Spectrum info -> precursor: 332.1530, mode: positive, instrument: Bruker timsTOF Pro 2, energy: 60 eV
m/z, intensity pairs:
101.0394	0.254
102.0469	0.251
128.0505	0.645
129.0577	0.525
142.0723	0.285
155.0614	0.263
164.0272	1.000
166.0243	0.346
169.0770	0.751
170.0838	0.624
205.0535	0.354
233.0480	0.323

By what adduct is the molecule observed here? [M+H]+. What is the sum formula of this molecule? C18H22ClN3O. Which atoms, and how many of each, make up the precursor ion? C18H23ClN3O+. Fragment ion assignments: 233.0480 C12H10ClN2O+; 205.0535 C11H10ClN2+; 170.0838 C11H10N2+; 129.0577 C9H7N+; 128.0505 C9H6N+. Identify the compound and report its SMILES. Cc1nn(-c2ccc(C(=O)N3CCC(C)CC3)cc2)c(C)c1Cl. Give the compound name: 1-[4-(4-chloro-3,5-dimethyl-1H-pyrazol-1-yl)benzoyl]-4-methylpiperidine.
